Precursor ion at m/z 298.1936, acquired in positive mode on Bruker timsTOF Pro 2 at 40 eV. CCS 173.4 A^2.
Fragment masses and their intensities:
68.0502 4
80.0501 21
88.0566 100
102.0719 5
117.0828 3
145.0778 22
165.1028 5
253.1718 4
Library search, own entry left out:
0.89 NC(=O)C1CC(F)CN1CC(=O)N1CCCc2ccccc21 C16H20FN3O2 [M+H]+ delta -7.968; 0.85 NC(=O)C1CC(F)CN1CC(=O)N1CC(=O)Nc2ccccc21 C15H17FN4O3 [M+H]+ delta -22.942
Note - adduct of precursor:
[M+H]+
Formulas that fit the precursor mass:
C12H25F2N3O3 (-0.3 ppm), C8H24FN9S (+1.3 ppm), C14H29ClFNO2 (-2.6 ppm), C15H24FN3O2 (+3.6 ppm), C18H23N3O (+7.4 ppm); 15 CHNOPSFCl formulas within 10 ppm
Which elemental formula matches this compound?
C15H24FN3O2
Assign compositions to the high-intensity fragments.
253.1718 C14H22FN2O+; 165.1028 C9H13N2O+; 145.0778 C6H10FN2O+; 102.0719 C5H9FN+; 88.0566 C4H7FN+
IHD?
5
Substructure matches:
amide; tertiary amine; pyrrolidine
What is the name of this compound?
(2S,4R)-1-{[cyclopentyl(cyclopropyl)carbamoyl]methyl}-4-fluoropyrrolidine-2-carboxamide
Output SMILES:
NC(=O)C1CC(F)CN1CC(=O)N(C1CCCC1)C1CC1
